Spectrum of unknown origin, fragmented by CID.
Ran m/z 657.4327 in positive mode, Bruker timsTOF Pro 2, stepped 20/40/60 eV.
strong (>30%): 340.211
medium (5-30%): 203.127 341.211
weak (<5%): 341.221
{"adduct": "[2M+Na]+", "formula": "C17H27N5O", "smiles": "CN1CCN(C(=O)NCCC2=CCCC2)CC1c1nccn1C"}
